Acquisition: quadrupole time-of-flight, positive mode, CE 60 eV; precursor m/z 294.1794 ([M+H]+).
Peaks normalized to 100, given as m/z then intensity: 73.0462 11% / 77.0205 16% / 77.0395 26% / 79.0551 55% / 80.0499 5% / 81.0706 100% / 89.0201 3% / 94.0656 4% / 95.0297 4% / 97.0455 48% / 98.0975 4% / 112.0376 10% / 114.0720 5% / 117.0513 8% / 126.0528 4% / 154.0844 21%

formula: C13H22F3N3O
smiles: CC1(CC(F)(F)F)CN(C(=O)NC2CCC(CN)C2)C1
